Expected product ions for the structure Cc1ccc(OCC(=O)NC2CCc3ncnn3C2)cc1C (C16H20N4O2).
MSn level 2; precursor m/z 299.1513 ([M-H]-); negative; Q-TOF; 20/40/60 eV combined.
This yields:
intense (> 30 %): 121.0660 241.1456 299.1515 | moderate (5–30 %): 119.0492 120.0812 | faint (≤ 5 %): 178.0868
